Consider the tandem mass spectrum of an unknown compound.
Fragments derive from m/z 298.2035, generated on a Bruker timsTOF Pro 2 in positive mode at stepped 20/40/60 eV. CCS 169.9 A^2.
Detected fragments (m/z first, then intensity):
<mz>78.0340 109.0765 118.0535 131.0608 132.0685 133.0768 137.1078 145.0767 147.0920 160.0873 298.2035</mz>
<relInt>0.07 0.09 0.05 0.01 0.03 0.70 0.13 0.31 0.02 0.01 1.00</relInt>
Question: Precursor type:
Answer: [M+H]+
Question: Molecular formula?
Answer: C17H23N5
Question: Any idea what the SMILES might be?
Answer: CCn1nc(C)c(CNCc2c(C)nc3ccccn23)c1C
Question: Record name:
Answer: [(1-ethyl-3,5-dimethyl-1H-pyrazol-4-yl)methyl]({2-methylimidazo[1,2-a]pyridin-3-yl}methyl)amine
